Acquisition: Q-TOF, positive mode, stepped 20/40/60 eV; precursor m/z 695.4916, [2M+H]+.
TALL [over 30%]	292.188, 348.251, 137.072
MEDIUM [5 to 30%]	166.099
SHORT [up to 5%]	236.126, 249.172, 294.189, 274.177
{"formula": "C17H29N7O", "fragments": "348.251 C17H30N7O+, 292.188 C13H22N7O+, 236.126 C9H14N7O+, 166.099 C8H12N3O+, 137.072 C7H9N2O+", "rdbe": "7", "smiles": "CCCCn1nnnc1CNC(=O)c1cc(C(C)C)n(C(C)(C)C)n1"}
